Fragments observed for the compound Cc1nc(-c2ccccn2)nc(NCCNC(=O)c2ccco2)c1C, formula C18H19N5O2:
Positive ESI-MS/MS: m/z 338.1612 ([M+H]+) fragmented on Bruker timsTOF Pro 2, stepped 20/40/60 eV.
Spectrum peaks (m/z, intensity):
- Major (above 30% of base peak): 95.013,201.114,338.162
- Moderate (5-30%): 105.045,138.056,143.061,184.088,227.130
Collision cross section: 183.0
